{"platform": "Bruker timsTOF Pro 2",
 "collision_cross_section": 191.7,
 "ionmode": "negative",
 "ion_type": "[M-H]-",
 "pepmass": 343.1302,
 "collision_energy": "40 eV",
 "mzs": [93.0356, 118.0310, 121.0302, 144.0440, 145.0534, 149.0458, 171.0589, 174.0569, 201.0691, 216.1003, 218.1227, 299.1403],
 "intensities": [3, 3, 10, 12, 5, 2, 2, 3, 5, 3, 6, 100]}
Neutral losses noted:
CO2 (carbon dioxide) to 299.1403
State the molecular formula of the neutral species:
C18H20N2O5
Substructures:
carboxylic acid; tertiary amine; benzene ring
Which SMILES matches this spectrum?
O=C(O)c1coc(CN(Cc2ccc3c(c2)OCO3)C2CCCC2)n1
